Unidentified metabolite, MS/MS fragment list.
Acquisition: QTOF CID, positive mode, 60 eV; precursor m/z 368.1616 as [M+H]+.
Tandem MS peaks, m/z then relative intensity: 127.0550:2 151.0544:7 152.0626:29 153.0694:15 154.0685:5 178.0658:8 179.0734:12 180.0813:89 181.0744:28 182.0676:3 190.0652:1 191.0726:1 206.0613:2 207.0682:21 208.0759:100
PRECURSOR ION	C20H22N3O4+
FRAGMENTS	208.0759 C14H10NO+; 181.0744 C12H9N2+; 180.0813 C13H10N+
FORMULA	C20H21N3O4
GROUPS	amide; methoxy; benzene ring; pyridine; furan
SMILES	COCC(=O)N(C)CC(=O)NC(c1cccnc1)c1cc2ccccc2o1
